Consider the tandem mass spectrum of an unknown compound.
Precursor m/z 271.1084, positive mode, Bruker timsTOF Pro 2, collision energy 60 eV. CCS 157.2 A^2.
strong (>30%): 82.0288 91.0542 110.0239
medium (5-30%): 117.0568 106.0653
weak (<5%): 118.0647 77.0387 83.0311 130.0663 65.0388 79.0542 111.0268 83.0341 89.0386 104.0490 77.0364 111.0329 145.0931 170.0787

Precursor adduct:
[M+H-CH3OH]+
exact_mass_neutral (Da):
302.1267
Which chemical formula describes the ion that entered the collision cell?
C15H15N2O3+
Major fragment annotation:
118.0647 C8H8N+; 110.0239 C5H4NO2+; 106.0653 C7H8N+; 91.0542 C7H7+; 82.0288 C4H4NO+
Determine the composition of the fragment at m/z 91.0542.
C7H7+
Assign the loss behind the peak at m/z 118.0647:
C7H7NO3
Anything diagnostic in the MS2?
77.0387 = phenyl
MolecularFormula:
C16H18N2O4
Compute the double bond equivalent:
9
What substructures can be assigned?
ester; amide; methoxy; benzene ring
Compound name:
methyl 3-[1-(3-methyl-1,2-oxazol-5-yl)-N-(2-methylphenyl)formamido]propanoate
Resolved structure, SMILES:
COC(=O)CCN(C(=O)c1cc(C)no1)c1ccccc1C
